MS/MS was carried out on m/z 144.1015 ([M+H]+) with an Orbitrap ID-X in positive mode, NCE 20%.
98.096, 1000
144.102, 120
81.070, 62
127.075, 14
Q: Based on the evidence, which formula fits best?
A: C7H13NO2
Q: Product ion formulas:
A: 98.096 C6H12N+; 81.070 C6H9+
Q: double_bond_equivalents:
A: 2
Q: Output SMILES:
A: NC1(C(=O)O)CCCCC1
